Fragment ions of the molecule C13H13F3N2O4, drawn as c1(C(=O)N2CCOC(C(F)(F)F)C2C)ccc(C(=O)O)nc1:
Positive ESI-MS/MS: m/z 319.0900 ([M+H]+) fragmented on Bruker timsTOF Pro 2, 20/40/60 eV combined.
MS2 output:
70.029 -- 34 | 78.034 -- 9 | 88.039 -- 13 | 89.020 -- 7 | 106.030 -- 4 | 108.045 -- 2 | 109.026 -- 16 | 152.068 -- 10 | 196.058 -- 100 | 273.085 -- 93 | 291.093 -- 5 | 301.080 -- 83 | 319.091 -- 80
